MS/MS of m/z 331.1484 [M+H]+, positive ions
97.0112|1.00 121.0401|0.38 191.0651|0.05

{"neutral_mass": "330.1402", "candidate_formulas": "C18H22N2O2S (+2.8 ppm), C16H24FO4P (+4.5 ppm), C14H26Cl2F2N2 (-9.0 ppm); 59 CHNOPSFCl formulas within 10 ppm", "formula": "C18H22N2O2S", "fragments": "191.0651 C10H11N2S+; 121.0401 C6H5N2O+; 97.0112 C5H5S+", "smiles": "CC(C)C1OCCC1C(=O)N(Cc1ccsc1)c1cccnc1", "name": "2-(propan-2-yl)-N-(pyridin-3-yl)-N-[(thiophen-3-yl)methyl]oxolane-3-carboxamide", "instrument": "Bruker timsTOF Pro 2", "collision_energy": "40 eV", "ccs": "182.9"}
